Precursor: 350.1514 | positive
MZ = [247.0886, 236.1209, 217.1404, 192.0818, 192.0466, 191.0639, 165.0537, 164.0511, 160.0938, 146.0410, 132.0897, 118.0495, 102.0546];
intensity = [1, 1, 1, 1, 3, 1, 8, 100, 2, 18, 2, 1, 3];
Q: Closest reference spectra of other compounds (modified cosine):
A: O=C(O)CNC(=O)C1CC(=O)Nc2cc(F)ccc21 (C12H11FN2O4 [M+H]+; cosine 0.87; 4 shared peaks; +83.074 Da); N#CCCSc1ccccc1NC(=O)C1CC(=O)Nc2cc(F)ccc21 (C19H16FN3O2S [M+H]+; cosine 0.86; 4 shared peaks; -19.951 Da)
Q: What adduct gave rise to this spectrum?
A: [M+H]+
Q: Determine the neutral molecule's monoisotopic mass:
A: 349.1438
Q: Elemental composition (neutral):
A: C17H20FN3O4
Q: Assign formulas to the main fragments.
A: 192.0466 C10H7FNO2+, 164.0511 C9H7FNO+, 146.0410 C9H5FN+
Q: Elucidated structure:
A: CC(C)NC(=O)OC1CN(C(=O)C2CC(=O)Nc3cc(F)ccc32)C1
Q: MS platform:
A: Bruker timsTOF Pro 2
Q: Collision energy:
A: 40 eV
Q: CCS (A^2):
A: 183.6
